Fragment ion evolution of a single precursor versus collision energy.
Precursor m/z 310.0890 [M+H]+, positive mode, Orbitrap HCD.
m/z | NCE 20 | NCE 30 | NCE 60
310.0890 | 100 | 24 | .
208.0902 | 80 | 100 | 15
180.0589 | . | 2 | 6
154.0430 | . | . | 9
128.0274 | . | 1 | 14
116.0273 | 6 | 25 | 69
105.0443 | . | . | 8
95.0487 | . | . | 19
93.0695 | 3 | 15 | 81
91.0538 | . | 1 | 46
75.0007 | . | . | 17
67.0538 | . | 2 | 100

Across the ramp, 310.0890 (C13H17ClN5S+) is the base peak at the low end and 67.0538 (C5H7+) at the high end.
FORMULA	C13H16ClN5S
SMILES	Cc1nsc(N2C3CCC2CC(n2cc(Cl)cn2)C3)n1
